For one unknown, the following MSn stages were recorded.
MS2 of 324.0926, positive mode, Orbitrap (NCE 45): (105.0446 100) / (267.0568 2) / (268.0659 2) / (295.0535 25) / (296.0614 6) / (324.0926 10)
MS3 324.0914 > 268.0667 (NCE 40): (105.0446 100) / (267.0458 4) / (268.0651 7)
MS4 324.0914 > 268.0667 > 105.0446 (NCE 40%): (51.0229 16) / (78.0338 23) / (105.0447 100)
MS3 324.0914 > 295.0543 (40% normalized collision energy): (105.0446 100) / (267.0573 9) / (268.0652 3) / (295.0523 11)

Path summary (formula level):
C16H14N5OS+ -(C2H5)-> C14H9N5OS+
Ion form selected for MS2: [M+H]+. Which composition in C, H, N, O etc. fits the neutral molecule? C16H13N5OS. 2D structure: CCOc1ccccc1-c1nn2c(-c3ccncc3)nnc2s1.
